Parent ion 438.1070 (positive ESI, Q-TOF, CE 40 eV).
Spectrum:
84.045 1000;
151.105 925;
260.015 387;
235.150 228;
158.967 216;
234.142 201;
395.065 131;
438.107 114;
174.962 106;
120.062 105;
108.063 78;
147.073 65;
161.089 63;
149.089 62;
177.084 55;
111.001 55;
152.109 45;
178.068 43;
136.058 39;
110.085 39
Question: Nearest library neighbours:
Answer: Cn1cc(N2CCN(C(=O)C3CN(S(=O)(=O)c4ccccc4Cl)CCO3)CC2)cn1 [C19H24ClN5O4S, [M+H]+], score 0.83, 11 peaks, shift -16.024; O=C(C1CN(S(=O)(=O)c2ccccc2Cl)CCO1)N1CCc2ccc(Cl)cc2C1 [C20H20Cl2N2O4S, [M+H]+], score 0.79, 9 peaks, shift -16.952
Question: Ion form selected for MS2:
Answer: [M+H]+
Question: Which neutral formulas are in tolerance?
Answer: C26H16FN3OS (-0.2 ppm), C17H22ClF2N3O4S (+2.2 ppm), C13H27Cl2FN5O2PS (+3.0 ppm), C18H17F2N5O4S (+6.4 ppm); 264 CHNOPSFCl formulas within 10 ppm
Question: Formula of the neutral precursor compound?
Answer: C17H22ClF2N3O4S
Question: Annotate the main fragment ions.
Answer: 395.065 C15H18ClF2N2O4S+; 161.089 C7H11F2N2+; 151.105 C6H13F2N2+; 149.089 C6H11F2N2+; 147.073 C6H9F2N2+; 120.062 C5H8F2N+; 108.063 C4H8F2N+; 84.045 C4H6NO+
Question: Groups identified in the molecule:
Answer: amide; tertiary amine; sulfonamide; benzene ring; piperazine; morpholine; aryl chloride
Question: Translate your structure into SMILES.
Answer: O=C(C1CN(S(=O)(=O)c2ccccc2Cl)CCO1)N1CCN(CC(F)F)CC1
